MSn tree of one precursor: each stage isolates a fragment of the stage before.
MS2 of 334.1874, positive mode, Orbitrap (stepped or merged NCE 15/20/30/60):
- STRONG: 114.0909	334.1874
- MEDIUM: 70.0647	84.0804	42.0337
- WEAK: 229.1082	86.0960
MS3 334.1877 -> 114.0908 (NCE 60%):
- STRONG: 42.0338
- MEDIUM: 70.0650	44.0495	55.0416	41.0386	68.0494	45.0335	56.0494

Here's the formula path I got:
C16H24N5O3+ -(C10H12N4O2)-> C6H12NO+
1. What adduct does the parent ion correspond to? [M+H]+
2. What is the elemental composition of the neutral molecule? C16H23N5O3
3. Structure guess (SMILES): n1cc(C)c(NCCN2CCOCC2)c2c(=O)n(C)c(=O)n(C)c12
